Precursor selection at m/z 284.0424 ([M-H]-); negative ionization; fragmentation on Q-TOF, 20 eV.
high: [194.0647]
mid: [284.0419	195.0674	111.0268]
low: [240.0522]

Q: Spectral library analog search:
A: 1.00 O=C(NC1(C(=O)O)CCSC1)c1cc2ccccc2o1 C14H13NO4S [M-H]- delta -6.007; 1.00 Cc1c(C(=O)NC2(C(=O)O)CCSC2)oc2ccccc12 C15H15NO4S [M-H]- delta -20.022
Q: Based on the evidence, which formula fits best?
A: C12H15NO3S2
Q: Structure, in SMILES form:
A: CCc1ccc(C(=O)NC2(C(=O)O)CCSC2)s1
